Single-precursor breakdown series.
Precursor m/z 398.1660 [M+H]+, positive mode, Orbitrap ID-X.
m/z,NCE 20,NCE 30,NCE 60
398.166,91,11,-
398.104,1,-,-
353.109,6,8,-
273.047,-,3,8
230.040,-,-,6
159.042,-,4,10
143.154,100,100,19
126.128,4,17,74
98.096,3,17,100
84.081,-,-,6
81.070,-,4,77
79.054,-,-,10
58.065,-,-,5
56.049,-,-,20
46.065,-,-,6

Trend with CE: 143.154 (C8H19N2+) dominant early, 98.096 (C6H12N+) dominant late.
1. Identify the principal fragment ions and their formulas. 143.154 C8H19N2+, 126.128 C8H16N+, 98.096 C6H12N+, 81.070 C6H9+, 56.049 C3H6N+
2. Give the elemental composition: C17H21F6N3O
3. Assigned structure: CN(C)C1CCCCC1NC(=O)Nc1cc(C(F)(F)F)cc(C(F)(F)F)c1
